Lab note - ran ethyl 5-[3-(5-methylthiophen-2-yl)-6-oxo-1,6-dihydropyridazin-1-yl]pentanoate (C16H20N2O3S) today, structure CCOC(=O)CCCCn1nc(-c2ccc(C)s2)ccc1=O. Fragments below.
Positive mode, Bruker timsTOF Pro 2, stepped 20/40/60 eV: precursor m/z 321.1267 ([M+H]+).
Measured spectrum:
114.038[8]
135.027[11]
143.061[8]
177.045[11]
193.044[73] C9H9N2OS+
205.044[34] C10H9N2OS+
247.091[25] C13H15N2OS+
275.086[100] C14H15N2O2S+
CCS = 176.2
